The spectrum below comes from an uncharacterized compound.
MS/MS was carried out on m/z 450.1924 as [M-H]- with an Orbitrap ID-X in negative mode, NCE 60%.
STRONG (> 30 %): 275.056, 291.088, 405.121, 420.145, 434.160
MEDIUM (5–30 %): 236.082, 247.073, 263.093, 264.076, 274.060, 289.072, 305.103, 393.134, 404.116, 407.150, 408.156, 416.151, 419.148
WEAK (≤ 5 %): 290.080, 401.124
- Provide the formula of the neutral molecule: C27H25N5O2
- Putative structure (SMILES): N#CC(C)(C)c1cccc(C(=O)Nc2ccc(C)c(Nc3ncnc4cc(OC)ccc34)c2)c1
